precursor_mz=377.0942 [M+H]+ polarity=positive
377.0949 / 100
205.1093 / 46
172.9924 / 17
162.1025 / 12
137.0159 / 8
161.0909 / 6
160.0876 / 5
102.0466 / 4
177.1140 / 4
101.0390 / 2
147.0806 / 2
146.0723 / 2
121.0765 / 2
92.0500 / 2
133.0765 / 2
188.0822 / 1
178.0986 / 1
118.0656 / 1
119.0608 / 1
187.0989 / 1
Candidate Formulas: C9H16F3N6O5P (-0.7 ppm), C18H18Cl2N4O (+3.1 ppm), C12H21FO10S (+7.9 ppm), C18H15ClF2N4O (-8.8 ppm); 162 CHNOPSFCl formulas within 10 ppm
Formula: C18H18Cl2N4O
Precursor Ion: C18H19Cl2N4O+
Name: N-[1-(2,4-dichlorophenyl)ethyl]-1,3,6-trimethyl-1H-pyrazolo[3,4-b]pyridine-4-carboxamide
Smiles: c12c(C(=O)NC(C)c3ccc(Cl)cc3Cl)cc(C)nc1n(C)nc2C
Instrument: Bruker timsTOF Pro 2
Collision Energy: 20/40/60 eV combined
Ccs: 190.8
